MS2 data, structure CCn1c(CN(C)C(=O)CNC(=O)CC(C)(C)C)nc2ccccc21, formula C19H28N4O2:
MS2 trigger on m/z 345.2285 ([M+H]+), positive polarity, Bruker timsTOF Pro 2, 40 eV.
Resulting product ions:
159.092 / 100%
190.135 / 16%
147.093 / 9%
230.130 / 5%
99.081 / 4%
247.157 / 3%
118.066 / 3%
131.061 / 2%
